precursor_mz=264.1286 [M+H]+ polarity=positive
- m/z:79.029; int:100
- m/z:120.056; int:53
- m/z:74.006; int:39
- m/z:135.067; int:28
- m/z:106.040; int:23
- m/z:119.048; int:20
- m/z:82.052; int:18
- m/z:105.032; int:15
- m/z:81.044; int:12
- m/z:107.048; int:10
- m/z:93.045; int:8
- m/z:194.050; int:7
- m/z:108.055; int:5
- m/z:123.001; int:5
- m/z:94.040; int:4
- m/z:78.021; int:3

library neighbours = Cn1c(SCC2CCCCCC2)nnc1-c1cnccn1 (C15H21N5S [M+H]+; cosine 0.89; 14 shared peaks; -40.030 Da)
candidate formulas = C12H17N5S (+3.3 ppm), C11H19ClFN3O (+4.8 ppm), C10H19FN3O2P (+5.4 ppm), C9H15F2N5O2 (+7.4 ppm), C11H21NO4S (+8.3 ppm); 13 CHNOPSFCl formulas within 10 ppm
formula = C12H17N5S
fragments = 194.050 C7H8N5S+; 81.044 C4H5N2+; 79.029 C4H3N2+; 78.021 C4H2N2+
groups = thioether
smiles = CCC(CC)Sc1nnc(-c2cnccn2)n1C
instrument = Bruker timsTOF Pro 2
collision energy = 60 eV
ccs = 160.7
